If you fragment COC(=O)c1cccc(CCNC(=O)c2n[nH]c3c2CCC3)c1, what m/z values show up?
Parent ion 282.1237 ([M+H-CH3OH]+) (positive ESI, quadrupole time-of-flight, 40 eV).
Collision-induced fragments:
strong (>30%): 133.041
medium (5-30%): 77.039 103.055 105.070 107.061 131.050 135.056
weak (<5%): 79.053 80.050 105.033 105.045 120.082
